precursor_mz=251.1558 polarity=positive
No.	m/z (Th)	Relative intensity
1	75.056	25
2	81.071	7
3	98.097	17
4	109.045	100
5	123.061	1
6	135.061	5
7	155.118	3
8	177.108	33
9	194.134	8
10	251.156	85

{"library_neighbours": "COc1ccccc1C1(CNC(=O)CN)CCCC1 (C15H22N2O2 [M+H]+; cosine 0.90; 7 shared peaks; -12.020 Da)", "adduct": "[M+H]+", "neutral_mass": "250.1481", "formula": "C14H19FN2O", "fragments": "194.134 C12H17FN+; 177.108 C12H14F+; 109.045 C7H6F+; 98.097 C6H12N+; 75.056 C2H7N2O+", "smiles": "CNC(=O)NCC1(c2ccc(F)cc2)CCCC1", "instrument": "Bruker timsTOF Pro 2", "collision_energy": "20 eV", "ccs": "156.7"}
